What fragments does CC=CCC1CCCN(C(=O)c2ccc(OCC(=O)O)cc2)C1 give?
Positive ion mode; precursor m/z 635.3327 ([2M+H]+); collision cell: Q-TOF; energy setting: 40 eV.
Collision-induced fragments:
INTENSE [over 30%]: [318.171 [C18H24NO4+]]
MODERATE [5 to 30%]: [179.032 [C9H7O4+]]
FAINT [up to 5%]: [210.129 [C15H16N+]	180.042	179.038	177.127]
